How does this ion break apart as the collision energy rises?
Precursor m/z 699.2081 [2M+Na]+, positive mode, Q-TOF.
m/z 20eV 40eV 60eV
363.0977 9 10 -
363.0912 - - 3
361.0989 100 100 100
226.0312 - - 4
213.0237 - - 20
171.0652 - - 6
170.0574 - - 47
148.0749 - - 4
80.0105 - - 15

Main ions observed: 170.0574 C9H9NNaO+, 80.0105 C2H3NNaO+
What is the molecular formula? C19H18N2O2S
2D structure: Cc1ccc(-c2csc(=O)n2CC(=O)N(C)c2ccccc2)cc1
